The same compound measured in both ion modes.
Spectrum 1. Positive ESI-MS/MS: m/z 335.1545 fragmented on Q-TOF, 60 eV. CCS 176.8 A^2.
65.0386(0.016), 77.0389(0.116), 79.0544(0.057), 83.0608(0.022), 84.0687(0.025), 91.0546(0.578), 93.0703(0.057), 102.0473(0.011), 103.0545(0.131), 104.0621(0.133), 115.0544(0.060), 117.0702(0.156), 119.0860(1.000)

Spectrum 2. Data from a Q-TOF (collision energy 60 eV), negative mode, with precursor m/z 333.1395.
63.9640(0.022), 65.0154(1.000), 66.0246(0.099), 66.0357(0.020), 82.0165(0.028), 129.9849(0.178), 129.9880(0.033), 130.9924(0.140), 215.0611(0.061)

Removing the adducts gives 334.1472 from 335.1545 as [M+H]+, 334.1468 from 333.1395 as [M-H]-.
1. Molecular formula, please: C16H22N4O2S
2. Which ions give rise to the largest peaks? from the [M+H]+ precursor, 119.0860 C9H11+; 117.0702 C9H9+; 104.0621 C8H8+; 103.0545 C8H7+; 91.0546 C7H7+
3. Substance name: 1-[(2,3-dimethylphenyl)methyl]-4-(1H-pyrazole-3-sulfonyl)piperazine
4. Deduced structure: Cc1cccc(CN2CCN(S(=O)(=O)c3cc[nH]n3)CC2)c1C
